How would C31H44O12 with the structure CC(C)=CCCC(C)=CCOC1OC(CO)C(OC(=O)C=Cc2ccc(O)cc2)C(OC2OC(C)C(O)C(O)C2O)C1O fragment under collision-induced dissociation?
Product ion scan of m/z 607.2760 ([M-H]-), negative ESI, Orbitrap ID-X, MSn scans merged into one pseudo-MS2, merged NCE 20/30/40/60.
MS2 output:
85.0294 3 C4H5O2-
89.0396 6 C7H5-
117.0345 100 C8H5O-
119.0502 7 C8H7O-
145.0293 29 C9H5O2-
